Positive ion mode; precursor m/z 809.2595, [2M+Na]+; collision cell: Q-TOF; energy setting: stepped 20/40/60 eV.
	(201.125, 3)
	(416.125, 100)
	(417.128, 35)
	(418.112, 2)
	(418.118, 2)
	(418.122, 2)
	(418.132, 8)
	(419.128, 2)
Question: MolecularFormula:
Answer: C18H23N3O5S
Question: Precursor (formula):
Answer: C36H46N6NaO10S2+
Question: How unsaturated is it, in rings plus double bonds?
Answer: 9
Question: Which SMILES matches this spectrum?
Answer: CC1Cc2cc(S(=O)(=O)N3CCOC(c4nnc(C(C)C)o4)C3)ccc2O1
Question: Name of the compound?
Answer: 4-[(2-methyl-2,3-dihydro-1-benzofuran-5-yl)sulfonyl]-2-[5-(propan-2-yl)-1,3,4-oxadiazol-2-yl]morpholine
